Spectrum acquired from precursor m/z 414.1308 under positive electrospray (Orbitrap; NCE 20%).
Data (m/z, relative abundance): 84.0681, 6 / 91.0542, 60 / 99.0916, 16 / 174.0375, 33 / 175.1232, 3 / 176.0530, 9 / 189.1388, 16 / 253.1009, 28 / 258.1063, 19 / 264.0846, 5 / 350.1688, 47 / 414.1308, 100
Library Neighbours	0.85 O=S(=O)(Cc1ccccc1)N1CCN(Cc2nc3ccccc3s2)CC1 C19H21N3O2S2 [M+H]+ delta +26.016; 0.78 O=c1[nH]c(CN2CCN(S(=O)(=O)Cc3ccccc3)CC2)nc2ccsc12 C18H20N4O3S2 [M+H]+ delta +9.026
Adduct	[M+H]+
Candidate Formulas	C21H23N3O2S2 (+0.9 ppm), C15H29Cl2N5S2 (-1.5 ppm), C13H27F3NO6PS (-3.3 ppm), C20H19F4NO4 (-3.6 ppm); 87 CHNOPSFCl formulas within 5 ppm
Formula	C21H23N3O2S2
Fragments	258.1063 C14H16N3S+; 176.0530 C10H10NS+; 174.0375 C10H8NS+; 99.0916 C5H11N2+; 91.0542 C7H7+; 84.0681 C4H8N2+
Rdbe	12
Groups	tertiary amine, sulfonamide, benzene ring, piperazine, thiazole
Smiles	O=S(=O)(Cc1ccccc1)N1CCN(Cc2nc(-c3ccccc3)cs2)CC1
